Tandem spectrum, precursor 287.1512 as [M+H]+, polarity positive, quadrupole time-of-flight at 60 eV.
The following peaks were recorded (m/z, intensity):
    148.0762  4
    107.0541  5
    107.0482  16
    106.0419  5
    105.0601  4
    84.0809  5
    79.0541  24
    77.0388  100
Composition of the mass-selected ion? C15H19N4O2+
Neutral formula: C15H18N4O2
Structure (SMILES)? O=C(c1ccoc1C1CC1)N1CCCC1Cn1ccnn1
Identified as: 1-{[(2S)-1-(2-cyclopropylfuran-3-carbonyl)pyrrolidin-2-yl]methyl}-1H-1,2,3-triazole
